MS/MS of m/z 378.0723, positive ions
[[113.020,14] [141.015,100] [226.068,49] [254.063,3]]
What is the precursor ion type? [M+H]+. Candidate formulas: C19H11N3O6 (+0.6 ppm), C17H13F2N3O3S (+1.2 ppm), C22H10F3NO2 (-3.6 ppm), C13H17Cl2F4N3O (-9.2 ppm), C8H16ClF4N3O7 (+9.9 ppm); 155 CHNOPSFCl formulas within 10 ppm. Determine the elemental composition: C17H13F2N3O3S. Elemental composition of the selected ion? C17H14F2N3O3S+. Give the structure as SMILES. O=C(c1cccc(F)c1F)N1CCOCC1c1nc(-c2cccs2)no1. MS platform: Bruker timsTOF Pro 2. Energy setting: 20/40/60 eV combined. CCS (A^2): 180.1.
